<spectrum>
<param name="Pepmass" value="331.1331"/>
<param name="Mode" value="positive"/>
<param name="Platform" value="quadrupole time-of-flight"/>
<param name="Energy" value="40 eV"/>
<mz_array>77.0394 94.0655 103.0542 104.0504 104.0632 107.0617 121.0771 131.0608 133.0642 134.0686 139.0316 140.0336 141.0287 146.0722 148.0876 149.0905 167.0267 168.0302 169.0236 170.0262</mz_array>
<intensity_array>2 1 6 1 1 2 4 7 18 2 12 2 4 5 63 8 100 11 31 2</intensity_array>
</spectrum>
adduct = [M+H]+
neutral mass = 330.1247
formula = C17H19ClN4O
fragments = 167.0267 C9H8ClO+, 148.0876 C8H10N3+, 139.0316 C8H8Cl+, 133.0642 C9H9O+, 131.0608 C8H7N2+, 103.0542 C8H7+
name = 6-[1-(2-chloro-4,5-dimethylbenzoyl)pyrrolidin-2-yl]pyridazin-3-amine
smiles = c1(C)cc(C(=O)N2CCCC2c2ccc(N)nn2)c(Cl)cc1C
